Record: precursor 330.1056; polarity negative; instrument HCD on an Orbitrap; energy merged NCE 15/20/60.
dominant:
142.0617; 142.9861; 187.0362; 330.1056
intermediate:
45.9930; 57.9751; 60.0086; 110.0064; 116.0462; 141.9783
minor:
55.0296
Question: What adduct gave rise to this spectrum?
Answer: [M-H]-
Question: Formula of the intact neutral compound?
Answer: C12H21N5O2S2
Question: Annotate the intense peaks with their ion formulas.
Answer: 187.0362 C7H11N2S2-; 142.9861 C5H5NS2-; 142.0617 C5H8N3O2-
Question: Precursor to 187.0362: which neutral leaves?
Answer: C5H9N3O2
Question: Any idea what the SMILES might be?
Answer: CNC(=C[N+](=O)[O-])NCCSCc1csc(CN(C)C)n1
Question: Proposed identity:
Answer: Axid Ar
